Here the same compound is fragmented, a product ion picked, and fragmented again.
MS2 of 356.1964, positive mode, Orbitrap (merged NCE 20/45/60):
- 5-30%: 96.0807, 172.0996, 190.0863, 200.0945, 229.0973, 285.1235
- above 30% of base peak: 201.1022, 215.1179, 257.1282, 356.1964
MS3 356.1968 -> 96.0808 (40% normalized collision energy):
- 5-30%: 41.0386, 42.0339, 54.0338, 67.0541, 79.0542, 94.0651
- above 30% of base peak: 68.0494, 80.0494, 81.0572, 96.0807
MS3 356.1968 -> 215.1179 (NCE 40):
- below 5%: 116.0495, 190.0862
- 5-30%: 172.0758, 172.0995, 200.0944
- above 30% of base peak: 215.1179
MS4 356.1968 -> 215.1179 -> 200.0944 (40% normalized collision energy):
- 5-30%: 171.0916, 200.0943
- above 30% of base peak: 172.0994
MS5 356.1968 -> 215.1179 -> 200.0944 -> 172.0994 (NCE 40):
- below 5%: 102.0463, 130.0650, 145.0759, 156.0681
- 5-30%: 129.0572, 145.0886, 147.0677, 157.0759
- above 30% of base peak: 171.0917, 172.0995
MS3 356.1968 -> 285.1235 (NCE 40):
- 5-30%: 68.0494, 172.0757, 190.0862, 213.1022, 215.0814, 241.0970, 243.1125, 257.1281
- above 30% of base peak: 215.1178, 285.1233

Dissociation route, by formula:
C20H26N3O3+ -(C14H16N2O3)-> C6H10N+
C20H26N3O3+ -(C7H11NO2)-> C13H15N2O+ -(CH3)-> C12H12N2O+ -(CO)-> C11H12N2+
C20H26N3O3+ -(C4H9N)-> C16H17N2O3+
Determine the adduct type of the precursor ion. [M+H]+
What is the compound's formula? C20H25N3O3
What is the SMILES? C1CCN(C(=O)C2CN(c3cc(C)c4ccc(OC)cc4n3)CCO2)C1
Exam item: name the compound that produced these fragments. 7-methoxy-4-methyl-2-[2-(pyrrolidine-1-carbonyl)morpholin-4-yl]quinoline
